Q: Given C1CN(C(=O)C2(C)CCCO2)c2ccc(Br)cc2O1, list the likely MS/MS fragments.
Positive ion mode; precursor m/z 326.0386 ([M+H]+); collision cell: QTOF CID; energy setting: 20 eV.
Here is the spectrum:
85.0659	100	C5H9O+
326.0392	33	C14H17BrNO3+
308.0291	29	C14H15BrNO2+
279.9978	19	C12H11BrNO2+
265.9826	13	C11H9BrNO2+
229.1101	11	C14H15NO2+
280.0338	5	C13H15BrNO+
Collision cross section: 162.6
